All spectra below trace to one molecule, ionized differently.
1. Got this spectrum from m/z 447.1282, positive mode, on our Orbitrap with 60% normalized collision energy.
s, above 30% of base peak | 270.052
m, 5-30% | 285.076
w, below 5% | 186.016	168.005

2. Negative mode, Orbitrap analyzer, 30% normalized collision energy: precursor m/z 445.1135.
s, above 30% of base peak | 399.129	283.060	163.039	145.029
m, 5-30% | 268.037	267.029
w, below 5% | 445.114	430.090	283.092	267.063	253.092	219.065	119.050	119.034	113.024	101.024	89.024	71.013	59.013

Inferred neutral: 446.1209 from 447.1282 as [M+H]+, 446.1208 from 445.1135 as [M-H]-
- Which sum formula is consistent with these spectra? C22H22O10
- MS2 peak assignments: from the [M-H]- precursor, 283.060 C16H11O5-; 268.037 C15H8O5-; 267.029 C15H7O5-; 163.039 C9H7O3-; 145.029 C9H5O2-
- In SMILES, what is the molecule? COc1c(OC2OC(CO)C(O)C(O)C2O)cc2oc(-c3ccccc3)cc(=O)c2c1O
- Record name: Oroxylin 7-O-glucoside
